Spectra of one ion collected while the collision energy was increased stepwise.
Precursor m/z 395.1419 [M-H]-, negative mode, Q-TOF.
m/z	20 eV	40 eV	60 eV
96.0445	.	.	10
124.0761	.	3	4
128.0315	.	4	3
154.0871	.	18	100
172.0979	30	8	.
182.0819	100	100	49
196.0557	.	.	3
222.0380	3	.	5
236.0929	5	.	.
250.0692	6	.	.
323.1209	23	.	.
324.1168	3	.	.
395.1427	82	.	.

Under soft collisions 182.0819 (C9H12NO3-) leads; under hard collisions 154.0871 (C8H12NO2-) leads.
{"fragments": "323.1209 C16H17F2N2O3-, 182.0819 C9H12NO3-, 172.0979 C8H14NO3-, 154.0871 C8H12NO2-", "formula": "C19H22F2N2O5", "smiles": "O=C(O)CCN(C(=O)C1CC(=O)N(c2cc(F)cc(F)c2)C1)C1CCOCC1"}
